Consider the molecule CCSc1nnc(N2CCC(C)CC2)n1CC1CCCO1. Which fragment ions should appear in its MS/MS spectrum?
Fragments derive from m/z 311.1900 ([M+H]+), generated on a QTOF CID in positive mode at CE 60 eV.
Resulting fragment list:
STRONG (> 30 %)	98.097 [C6H12N+], 129.024, 155.039 [C5H7N4S+], 157.056 [C5H9N4S+], 183.071 [C7H11N4S+], 199.101 [C8H15N4S+], 225.117 [C10H17N4S+]
MEDIUM (5–30 %)	71.990, 87.001, 96.056, 110.097, 117.024, 125.108, 142.044 [C5H8N3S+], 143.039 [C4H7N4S+], 156.060 [C6H10N3S+], 169.055 [C6H9N4S+], 169.080, 197.086 [C8H13N4S+], 211.101 [C9H15N4S+]
CCS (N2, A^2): 172.8
